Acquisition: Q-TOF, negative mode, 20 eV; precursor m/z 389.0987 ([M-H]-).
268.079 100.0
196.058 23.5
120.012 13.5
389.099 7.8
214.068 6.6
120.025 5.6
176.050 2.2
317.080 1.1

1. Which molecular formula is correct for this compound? C16H20F2N2O5S
2. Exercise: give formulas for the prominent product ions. 268.079 C13H12F2NO3-, 196.058 C10H8F2NO-, 120.012 C3H6NO2S-
3. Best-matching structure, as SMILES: O=C(O)CCN(Cc1cccc(F)c1F)C(=O)CCN1CCCS1(=O)=O
